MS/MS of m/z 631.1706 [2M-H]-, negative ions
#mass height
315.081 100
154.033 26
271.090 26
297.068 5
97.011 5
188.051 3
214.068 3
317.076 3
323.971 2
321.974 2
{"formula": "C16H16N2O3S", "precursor_ion": "C32H31N4O6S2-", "fragments": "315.081 C16H15N2O3S-", "smiles": "Cc1ccccc1-c1nc(C(=O)N(CC(=O)O)C2CC2)cs1", "instrument": "Bruker timsTOF Pro 2", "collision_energy": "20/40/60 eV combined", "ccs": "238.8"}
